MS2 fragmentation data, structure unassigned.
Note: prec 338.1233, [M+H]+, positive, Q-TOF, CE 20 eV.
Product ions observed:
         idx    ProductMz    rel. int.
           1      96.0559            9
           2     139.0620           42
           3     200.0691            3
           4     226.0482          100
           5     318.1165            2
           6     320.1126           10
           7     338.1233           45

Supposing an [M+H]+ ion, M works out to 338.1233 - 1.0073 = 337.1160 Da.
Elemental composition C15H14F3N5O (+2.9 ppm, RDBE 10), picked from 58 formulas within 10 ppm.
Fragment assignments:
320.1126 C15H13F3N5+, loss of water (H2O)
226.0482 C11H7F3NO+, loss of C4H8N4
139.0620 C5H7N4O+, loss of C10H8F3N
96.0559 C4H6N3+, loss of C11H9F3N2O
Putative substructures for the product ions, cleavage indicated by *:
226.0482 *C(=O)c1cc2cc(C(F)(F)F)ccc2n1C
139.0620 *C(=O)NCCc1nnc[nH]1
96.0559 *CCc1nnc[nH]1
This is 1-methyl-N-[2-(4H-1,2,4-triazol-3-yl)ethyl]-5-(trifluoromethyl)-1H-indole-2-carboxamide (C15H14F3N5O): c1c(C(F)(F)F)ccc2c1cc(C(=O)NCCc1nnc[nH]1)n2C
